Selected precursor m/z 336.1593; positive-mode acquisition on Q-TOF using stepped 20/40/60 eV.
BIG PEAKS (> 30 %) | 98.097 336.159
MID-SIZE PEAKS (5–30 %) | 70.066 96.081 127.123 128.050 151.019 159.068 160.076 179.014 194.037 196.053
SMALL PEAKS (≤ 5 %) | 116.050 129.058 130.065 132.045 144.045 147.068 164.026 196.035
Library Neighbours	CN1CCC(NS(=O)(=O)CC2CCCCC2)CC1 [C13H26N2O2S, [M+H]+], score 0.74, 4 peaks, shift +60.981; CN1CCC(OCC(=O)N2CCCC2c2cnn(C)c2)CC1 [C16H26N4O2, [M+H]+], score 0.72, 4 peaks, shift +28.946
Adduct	[M+H]+
Candidate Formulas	C16H22ClN5O (+2.2 ppm), C8H20F3N7O4 (-2.6 ppm), C13H25F4NO2S (-6.5 ppm), C17H17N7O (+7.7 ppm), C10H21N7O6 (-9.9 ppm); 43 CHNOPSFCl formulas within 10 ppm
Formula	C16H22ClN5O
Fragments	127.123 C7H15N2+; 98.097 C6H12N+; 96.081 C6H10N+; 70.066 C4H8N+
Smiles	COc1ccc(Cl)c(-n2cc(CNC3CCN(C)CC3)nn2)c1
